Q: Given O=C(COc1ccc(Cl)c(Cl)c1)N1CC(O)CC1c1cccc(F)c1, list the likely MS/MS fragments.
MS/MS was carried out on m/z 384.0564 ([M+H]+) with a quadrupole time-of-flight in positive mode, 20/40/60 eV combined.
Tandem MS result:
major (over 30%): 384.058, 174.972, 147.061, 144.961
moderate (5 to 30%): 146.978, 262.004, 109.046, 172.967, 146.053, 222.092, 223.101, 127.055, 111.001, 108.986
minor (up to 5%): 219.994, 164.089
